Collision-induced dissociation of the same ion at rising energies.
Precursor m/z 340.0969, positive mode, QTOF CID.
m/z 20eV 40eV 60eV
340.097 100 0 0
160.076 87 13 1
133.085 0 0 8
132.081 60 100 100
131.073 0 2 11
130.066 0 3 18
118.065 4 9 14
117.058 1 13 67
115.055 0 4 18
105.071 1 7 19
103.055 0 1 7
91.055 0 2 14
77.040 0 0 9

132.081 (C9H10N+) becomes the base peak at high energy, while 340.097 (C17H15ClN5O+) holds that role at low energy.
{"adduct": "[M+H]+", "fragments": "160.076 C10H10NO+, 132.081 C9H10N+, 131.073 C9H9N+, 130.066 C9H8N+, 117.058 C8H7N+, 105.071 C8H9+, 91.055 C7H7+", "formula": "C17H14ClN5O", "smiles": "O=C(Cn1nnc(-c2ccccc2Cl)n1)N1CCc2ccccc21", "name": "2-[5-(2-chlorophenyl)-2H-1,2,3,4-tetrazol-2-yl]-1-(2,3-dihydro-1H-indol-1-yl)ethan-1-one"}
